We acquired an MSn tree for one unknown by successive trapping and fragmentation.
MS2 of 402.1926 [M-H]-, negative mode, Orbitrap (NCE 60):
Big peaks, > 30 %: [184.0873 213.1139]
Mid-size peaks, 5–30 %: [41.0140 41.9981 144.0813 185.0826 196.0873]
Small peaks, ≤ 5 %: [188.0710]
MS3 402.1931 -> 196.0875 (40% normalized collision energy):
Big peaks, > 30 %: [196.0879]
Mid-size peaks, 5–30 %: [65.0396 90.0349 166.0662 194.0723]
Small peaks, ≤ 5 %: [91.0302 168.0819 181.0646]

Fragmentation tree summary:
C23H24N5O2- -(C11H14N2O2)-> C12H10N3-
Formula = C23H25N5O2
Smiles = Cc1cc(C)cc(C(=O)NCC(=O)N2CCCC2c2nc(-c3ccccc3)n[nH]2)c1
